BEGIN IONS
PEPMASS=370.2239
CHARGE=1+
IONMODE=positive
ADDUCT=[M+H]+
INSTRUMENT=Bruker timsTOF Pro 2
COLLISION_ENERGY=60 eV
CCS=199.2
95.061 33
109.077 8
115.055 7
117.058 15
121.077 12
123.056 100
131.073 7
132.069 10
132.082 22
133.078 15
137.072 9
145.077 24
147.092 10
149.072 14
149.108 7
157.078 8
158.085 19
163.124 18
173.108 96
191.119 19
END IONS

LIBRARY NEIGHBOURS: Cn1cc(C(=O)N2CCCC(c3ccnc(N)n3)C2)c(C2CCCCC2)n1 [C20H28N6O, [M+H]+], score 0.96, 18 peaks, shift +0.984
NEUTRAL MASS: 369.2165
FORMULA: C20H27N5O2
GROUPS: amide; pyridine; morpholine; pyrazole
SMILES: Cn1cc(C(=O)Nc2ccc(N3CCOCC3)cn2)c(C2CCCCC2)n1
NAME: 3-cyclohexyl-1-methyl-N-[5-(morpholin-4-yl)pyridin-2-yl]-1H-pyrazole-4-carboxamide
